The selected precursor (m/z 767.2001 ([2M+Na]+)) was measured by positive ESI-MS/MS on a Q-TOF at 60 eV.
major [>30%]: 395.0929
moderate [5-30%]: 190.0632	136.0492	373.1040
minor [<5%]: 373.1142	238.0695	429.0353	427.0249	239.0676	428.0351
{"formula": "C15H15F3N4O4", "smiles": "n1(CCC(=O)N2CC(C(=O)O)C(C(F)(F)F)C2)nc2ccccn2c1=O"}
